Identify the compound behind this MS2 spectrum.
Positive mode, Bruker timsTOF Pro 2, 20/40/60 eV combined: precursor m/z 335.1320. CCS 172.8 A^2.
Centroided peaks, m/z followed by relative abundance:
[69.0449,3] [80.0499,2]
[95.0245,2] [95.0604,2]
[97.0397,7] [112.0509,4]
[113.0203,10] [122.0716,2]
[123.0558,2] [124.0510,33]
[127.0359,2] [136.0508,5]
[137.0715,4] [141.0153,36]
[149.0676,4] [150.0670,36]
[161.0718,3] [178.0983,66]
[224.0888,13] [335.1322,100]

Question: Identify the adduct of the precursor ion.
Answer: [M+H]+
Question: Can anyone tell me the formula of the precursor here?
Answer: C16H17F2N4O2+
Question: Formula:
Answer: C16H16F2N4O2
Question: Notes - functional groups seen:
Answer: amide, aniline nitrogen, benzene ring, piperidine, aryl fluoride
Question: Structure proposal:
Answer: O=C(NC1CCCN(c2ncc[nH]c2=O)C1)c1cccc(F)c1F
